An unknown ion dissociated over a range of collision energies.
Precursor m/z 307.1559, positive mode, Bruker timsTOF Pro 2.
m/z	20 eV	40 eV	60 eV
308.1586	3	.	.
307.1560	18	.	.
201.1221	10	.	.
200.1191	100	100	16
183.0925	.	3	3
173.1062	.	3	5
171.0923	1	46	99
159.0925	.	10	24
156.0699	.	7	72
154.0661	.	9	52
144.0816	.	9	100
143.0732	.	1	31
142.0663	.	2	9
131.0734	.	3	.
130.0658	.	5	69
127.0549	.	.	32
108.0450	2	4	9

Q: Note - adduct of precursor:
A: [M+H]+
Q: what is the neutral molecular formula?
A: C18H18N4O
Q: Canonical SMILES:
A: Cc1cc[nH]c1C(=O)N1CCc2c(cnn2-c2ccccc2)C1
Q: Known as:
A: 3-methyl-2-{1-phenyl-1H,4H,5H,6H,7H-pyrazolo[4,3-c]pyridine-5-carbonyl}-1H-pyrrole
